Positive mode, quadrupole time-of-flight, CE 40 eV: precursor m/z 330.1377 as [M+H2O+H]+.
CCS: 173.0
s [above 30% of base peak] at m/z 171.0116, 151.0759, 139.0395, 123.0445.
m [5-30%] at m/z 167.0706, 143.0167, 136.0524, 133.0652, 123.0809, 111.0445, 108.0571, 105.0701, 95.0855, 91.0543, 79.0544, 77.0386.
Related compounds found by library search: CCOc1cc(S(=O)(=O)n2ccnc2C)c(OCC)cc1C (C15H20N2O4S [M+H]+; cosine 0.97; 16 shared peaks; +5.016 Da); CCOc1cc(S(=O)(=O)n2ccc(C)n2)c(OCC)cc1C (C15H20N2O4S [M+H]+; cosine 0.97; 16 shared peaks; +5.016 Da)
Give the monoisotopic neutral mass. 311.1191
Empirical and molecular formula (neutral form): C15H21NO4S
Total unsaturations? 6
Structural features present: carboxylic acid, amide, methoxy, piperidine, thiophene
Please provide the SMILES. COCc1ccsc1C(=O)N1CCCC(CCC(=O)O)C1
